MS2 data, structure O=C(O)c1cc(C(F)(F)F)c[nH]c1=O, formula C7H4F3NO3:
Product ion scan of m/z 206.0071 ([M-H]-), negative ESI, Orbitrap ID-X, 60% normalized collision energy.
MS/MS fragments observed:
(41.9981 | 8) | (66.9985 | 30) | (74.0031 | 85) | (94.0093 | 7) | (94.9933 | 63) | (114.9996 | 100) | (122.0043 | 29) | (142.0103 | 56) | (162.0165 | 22).
